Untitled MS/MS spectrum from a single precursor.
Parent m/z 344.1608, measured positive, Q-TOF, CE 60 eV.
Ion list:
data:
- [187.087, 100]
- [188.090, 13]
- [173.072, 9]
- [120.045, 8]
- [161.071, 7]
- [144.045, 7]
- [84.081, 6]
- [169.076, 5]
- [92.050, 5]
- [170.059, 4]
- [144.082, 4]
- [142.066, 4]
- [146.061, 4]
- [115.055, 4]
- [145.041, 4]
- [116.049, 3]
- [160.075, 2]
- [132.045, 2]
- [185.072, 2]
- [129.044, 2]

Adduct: [M+H]+
Neutral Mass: 343.1532
Precursor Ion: C18H22N3O4+
Fragments: 187.087 C11H11N2O+; 173.072 C10H9N2O+; 120.045 C7H6NO+
Formula: C18H21N3O4
Rdbe: 10
Groups: carboxylic acid, amide, benzene ring, pyrimidine
Smiles: C1CCC(NC(=O)CCCc2nc3ccccc3c(=O)[nH]2)(C(=O)O)C1
